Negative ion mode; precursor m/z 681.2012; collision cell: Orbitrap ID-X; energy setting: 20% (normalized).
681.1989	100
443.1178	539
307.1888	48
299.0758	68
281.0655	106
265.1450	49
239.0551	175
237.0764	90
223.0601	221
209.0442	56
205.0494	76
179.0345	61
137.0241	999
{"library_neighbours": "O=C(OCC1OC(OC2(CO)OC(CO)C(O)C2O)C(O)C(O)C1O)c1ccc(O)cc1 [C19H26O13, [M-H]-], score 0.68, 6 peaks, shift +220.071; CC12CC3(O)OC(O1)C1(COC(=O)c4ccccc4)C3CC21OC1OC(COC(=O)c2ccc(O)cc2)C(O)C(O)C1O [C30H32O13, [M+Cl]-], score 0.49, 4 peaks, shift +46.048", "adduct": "[M-H]-", "formula": "C31H38O17", "precursor_ion": "C31H37O17-", "diagnostic_ions": "179.0345 = caffeate", "class": "Cinnamic acids and derivatives / Hydroxycinnamic acids and derivatives", "groups": "ester; phenol; alcohol; methoxy; glycoside; benzene ring", "smiles": "COc1cc(C=CC(=O)OC2C(O)C(CO)OC2(CO)OC2OC(COC(=O)c3ccc(O)cc3)C(O)C(O)C2O)cc(OC)c1OC", "name": "Tenuifoliside A", "reported_from": "Polygala tenuifolia, Polygala sibirica"}
